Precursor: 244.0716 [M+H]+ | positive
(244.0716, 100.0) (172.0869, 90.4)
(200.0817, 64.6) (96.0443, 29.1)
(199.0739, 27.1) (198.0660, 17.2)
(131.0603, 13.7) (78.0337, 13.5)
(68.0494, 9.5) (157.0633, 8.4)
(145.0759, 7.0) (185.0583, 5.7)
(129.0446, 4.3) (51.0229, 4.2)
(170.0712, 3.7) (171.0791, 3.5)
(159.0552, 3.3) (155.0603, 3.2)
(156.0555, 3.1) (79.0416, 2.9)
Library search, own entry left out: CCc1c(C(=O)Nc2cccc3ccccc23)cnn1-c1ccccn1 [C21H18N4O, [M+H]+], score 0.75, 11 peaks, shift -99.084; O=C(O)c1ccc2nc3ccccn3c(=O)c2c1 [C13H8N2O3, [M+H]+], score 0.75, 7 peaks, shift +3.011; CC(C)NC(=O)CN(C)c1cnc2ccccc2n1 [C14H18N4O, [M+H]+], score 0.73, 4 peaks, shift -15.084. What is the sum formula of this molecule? C12H9N3O3. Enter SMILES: Cn1c(C(=O)O)cc2c(=O)n3ccccc3nc21. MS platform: Orbitrap ID-X, MSn scans merged into one pseudo-MS2. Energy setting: merged NCE 20/40/45/60.
